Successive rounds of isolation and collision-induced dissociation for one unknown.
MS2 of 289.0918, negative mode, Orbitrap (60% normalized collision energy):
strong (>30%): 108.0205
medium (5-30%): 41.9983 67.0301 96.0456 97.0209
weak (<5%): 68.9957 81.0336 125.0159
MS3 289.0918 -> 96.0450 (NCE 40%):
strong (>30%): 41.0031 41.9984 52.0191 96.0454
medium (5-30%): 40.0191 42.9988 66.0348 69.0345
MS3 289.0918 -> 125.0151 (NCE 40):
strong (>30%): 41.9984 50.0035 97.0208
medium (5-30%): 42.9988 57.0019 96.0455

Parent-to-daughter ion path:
C11H12F3N4O2- -(C6H6F3N3O)-> C5H6NO-
Which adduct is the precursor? [M-H]-
Which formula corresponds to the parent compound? C11H13F3N4O2
What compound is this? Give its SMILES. O=C1CCCC(C(=O)Nc2cnn(CC(F)(F)F)c2)N1
